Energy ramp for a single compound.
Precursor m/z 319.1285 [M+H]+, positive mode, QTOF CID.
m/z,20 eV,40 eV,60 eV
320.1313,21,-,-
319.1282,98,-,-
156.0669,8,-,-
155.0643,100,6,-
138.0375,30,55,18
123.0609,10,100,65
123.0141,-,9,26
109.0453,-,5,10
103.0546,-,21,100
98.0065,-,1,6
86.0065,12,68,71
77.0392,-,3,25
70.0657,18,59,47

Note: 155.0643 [C7H11N2S+] is the top peak at low CE, replaced by 103.0546 [C8H7+] once the energy is high.
Question: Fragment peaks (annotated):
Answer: 155.0643 C7H11N2S+, 138.0375 C7H8NS+, 123.0609 C8H8F+, 123.0141 C6H5NS+, 103.0546 C8H7+, 86.0065 C3H4NS+, 70.0657 C4H8N+
Question: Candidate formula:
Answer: C17H19FN2OS
Question: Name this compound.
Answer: 3-(4-fluorophenyl)-1-[2-(1,3-thiazol-2-yl)pyrrolidin-1-yl]butan-1-one
Question: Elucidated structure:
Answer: CC(CC(=O)N1CCCC1c1nccs1)c1ccc(F)cc1
